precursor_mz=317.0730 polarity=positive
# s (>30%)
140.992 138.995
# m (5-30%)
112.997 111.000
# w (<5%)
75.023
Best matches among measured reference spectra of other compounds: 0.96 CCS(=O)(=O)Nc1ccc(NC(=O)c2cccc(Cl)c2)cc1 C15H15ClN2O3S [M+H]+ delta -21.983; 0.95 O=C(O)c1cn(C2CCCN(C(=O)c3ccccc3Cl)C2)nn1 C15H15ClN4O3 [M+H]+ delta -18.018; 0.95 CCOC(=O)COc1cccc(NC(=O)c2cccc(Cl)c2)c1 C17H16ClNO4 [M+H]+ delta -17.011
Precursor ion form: [M+H]+
Formula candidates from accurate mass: C13H17ClN2O3S (+2.8 ppm), C18H14ClFO2 (-2.9 ppm), C13H17ClF4S (-5.8 ppm), C10H21ClN2O3S2 (-7.9 ppm), C10H13ClN6O4 (-9.4 ppm); 80 CHNOPSFCl formulas within 10 ppm
So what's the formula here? C13H17ClN2O3S
Can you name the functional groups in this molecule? amide; sulfonamide; benzene ring; aryl chloride
Structural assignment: C1CN(C(=O)c2ccccc2Cl)CCCN1S(C)(=O)=O
Instrument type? Bruker timsTOF Pro 2
Which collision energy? 40 eV
Collision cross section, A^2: 160.6
